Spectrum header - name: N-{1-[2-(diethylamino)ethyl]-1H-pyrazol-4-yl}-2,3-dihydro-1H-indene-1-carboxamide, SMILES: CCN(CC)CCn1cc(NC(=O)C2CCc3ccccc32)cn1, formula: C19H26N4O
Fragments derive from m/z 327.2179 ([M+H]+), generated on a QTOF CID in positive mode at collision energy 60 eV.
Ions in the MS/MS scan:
peaks <- data.frame(mz_values = c(100.1127, 72.0811, 184.0993, 117.0706, 183.0928, 169.0765, 115.0543, 168.0683, 86.0965, 91.0550, 70.0660),
  intensity_values = c(1000, 537, 203, 102, 42, 40, 37, 31, 29, 27, 26),
  ann = c("C6H14N+", "C4H10N+", NA, "C9H9+", NA, NA, "C9H7+", NA, "C5H12N+", "C7H7+", "C4H8N+"))
